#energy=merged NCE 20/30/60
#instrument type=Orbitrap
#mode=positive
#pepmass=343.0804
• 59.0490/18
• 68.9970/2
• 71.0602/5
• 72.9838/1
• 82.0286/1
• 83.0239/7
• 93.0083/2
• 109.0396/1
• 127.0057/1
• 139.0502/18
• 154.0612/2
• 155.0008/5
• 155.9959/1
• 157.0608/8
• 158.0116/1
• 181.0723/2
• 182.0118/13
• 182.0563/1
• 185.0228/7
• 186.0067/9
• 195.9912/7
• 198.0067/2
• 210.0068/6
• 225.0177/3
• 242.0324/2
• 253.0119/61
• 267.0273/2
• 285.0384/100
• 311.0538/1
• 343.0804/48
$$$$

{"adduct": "[M+H]+", "neutral_mass": "342.0731", "fragments": "285.0384 C10H10ClN4O4+, 253.0119 C9H6ClN4O3+, 225.0177 C8H6ClN4O2+, 155.0008 C6H4ClN2O+, 139.0502 C6H7N2O2+, 59.0490 C3H7O+", "formula": "C13H15ClN4O5", "groups": "methoxy, pyrimidine, aryl chloride", "smiles": "COCCOc1cnn(-c2nc(OC)cc(OC)n2)c(=O)c1Cl"}
